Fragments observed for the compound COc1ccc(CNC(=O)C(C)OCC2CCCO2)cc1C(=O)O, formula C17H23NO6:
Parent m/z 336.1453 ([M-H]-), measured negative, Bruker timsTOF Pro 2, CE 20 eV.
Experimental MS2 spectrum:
strong (>30%): 119.0503 [C8H7O-] 172.0983 [C8H14NO3-] 262.1450 [C15H20NO3-]
medium (5-30%): 87.0459 [C4H7O2-] 178.0874 [C10H12NO2-] 208.0985 [C11H14NO3-] 292.1550 [C16H22NO4-] 336.1447 [C17H22NO6-]
